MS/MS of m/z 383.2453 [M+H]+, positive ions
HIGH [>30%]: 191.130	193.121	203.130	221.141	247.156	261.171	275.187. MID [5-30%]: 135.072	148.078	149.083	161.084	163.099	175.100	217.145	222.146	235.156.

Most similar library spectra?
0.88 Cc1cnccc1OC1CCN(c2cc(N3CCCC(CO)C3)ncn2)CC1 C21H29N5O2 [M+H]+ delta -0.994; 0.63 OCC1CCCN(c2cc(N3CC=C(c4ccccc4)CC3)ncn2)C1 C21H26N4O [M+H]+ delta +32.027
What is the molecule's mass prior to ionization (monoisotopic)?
382.2369
Possible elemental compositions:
C16H36Cl2N6 (+0.5 ppm), C22H30N4O2 (+3.0 ppm), C18H35FO7 (+3.5 ppm), C18H36ClFN2O3 (-4.8 ppm), C19H31F5N2 (-7.1 ppm); 40 CHNOPSFCl formulas within 10 ppm
Anyone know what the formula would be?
C22H30N4O2
Determine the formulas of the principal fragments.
175.100 C9H11N4+, 163.099 C8H11N4+, 161.084 C8H9N4+, 149.083 C7H9N4+
Double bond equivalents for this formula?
10
Give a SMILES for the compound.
Cc1ccc(OC2CCN(c3cc(N4CCCC(CO)C4)ncn3)CC2)cc1
MS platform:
Bruker timsTOF Pro 2
Collision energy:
60 eV
CCS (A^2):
205.6
